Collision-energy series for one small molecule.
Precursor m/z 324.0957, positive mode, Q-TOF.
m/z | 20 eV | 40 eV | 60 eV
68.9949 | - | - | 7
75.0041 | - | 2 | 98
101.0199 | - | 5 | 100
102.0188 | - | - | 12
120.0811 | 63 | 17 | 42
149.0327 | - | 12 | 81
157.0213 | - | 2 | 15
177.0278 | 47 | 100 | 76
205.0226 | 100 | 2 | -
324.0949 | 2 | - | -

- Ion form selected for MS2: [M+H]+
- Label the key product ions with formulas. 205.0226 C7H4F3N2O2+, 177.0278 C6H4F3N2O+, 157.0213 C6H3F2N2O+, 149.0327 C5H4F3N2+, 120.0811 C8H10N+
- Suggest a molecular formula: C15H12F3N3O2
- Inferred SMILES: O=C(Cn1nc(C(F)(F)F)ccc1=O)N1CCc2ccccc21
